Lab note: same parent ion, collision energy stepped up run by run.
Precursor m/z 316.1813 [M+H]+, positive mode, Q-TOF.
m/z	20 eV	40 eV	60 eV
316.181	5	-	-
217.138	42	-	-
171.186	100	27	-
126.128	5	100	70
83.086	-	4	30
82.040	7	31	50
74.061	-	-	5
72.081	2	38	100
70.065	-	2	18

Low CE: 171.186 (C10H23N2+) most intense. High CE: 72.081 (C4H10N+) most intense.
{"formula": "C13H25N5O2S", "smiles": "n1cc(S(=O)(=O)N(CCN(C)C)C2CCCCC2)n(C)n1"}
